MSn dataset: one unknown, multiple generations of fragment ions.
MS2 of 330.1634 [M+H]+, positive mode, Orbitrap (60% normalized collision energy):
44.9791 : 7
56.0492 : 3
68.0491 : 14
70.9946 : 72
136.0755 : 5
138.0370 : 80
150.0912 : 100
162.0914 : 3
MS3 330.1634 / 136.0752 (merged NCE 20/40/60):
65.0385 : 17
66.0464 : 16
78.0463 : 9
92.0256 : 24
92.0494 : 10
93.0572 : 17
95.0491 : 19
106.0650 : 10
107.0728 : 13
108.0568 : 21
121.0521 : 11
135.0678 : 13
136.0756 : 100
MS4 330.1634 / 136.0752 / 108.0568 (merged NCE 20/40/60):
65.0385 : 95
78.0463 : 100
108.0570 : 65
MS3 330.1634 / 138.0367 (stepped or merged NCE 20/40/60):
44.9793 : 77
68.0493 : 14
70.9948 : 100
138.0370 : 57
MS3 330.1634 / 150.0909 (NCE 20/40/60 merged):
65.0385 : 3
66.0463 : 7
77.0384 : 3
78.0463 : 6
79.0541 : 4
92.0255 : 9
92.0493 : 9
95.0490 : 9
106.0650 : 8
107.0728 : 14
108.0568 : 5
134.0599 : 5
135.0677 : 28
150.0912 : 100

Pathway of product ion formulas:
C18H24N3OS+, minus C10H14N2S gives C8H10NO+, minus CH2N gives C7H8O+
C18H24N3OS+, minus C11H16N2O gives C7H8NS+
C18H24N3OS+, minus C9H12N2S gives C9H12NO+
Based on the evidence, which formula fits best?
C18H23N3OS
Top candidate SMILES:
COc1cccc(N2CCN(Cc3csc(C4CC4)n3)CC2)c1
